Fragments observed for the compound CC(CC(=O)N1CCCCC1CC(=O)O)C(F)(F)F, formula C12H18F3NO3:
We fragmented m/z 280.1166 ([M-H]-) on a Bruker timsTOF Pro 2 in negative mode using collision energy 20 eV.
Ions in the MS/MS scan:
          mz           RA
    142.0873          100
    216.1205           22
    280.1168           17
    176.1085            9
    196.1144            8
     91.0369            5
Collision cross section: 162.7
